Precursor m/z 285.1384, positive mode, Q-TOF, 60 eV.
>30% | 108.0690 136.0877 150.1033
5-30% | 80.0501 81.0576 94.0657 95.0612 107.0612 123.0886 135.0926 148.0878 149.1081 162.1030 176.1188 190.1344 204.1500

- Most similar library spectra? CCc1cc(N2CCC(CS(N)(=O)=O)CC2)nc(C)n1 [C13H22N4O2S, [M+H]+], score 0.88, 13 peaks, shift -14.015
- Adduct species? [M+H]+
- What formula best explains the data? C12H20N4O2S
- Main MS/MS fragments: 150.1033 C8H12N3+, 136.0877 C7H10N3+, 108.0690 C6H8N2+
- Number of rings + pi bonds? 5
- Functional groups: sulfonamide; piperidine; pyrimidine
- Suggested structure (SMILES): Cc1cc(N2CCC(CS(N)(=O)=O)CC2)nc(C)n1
